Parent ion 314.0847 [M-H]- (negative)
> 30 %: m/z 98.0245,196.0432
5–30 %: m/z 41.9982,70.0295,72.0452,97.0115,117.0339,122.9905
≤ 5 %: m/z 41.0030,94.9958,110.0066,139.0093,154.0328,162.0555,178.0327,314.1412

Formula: C17H17NO3S
Diagnostic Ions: 41.9982 = cyanate
Smiles: OC(C)(CNC(=O)Cc1ccsc1)c1cc2ccccc2o1
Instrument: Orbitrap ID-X, MSn scans merged into one pseudo-MS2
Collision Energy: NCE 15/20/40/60 merged
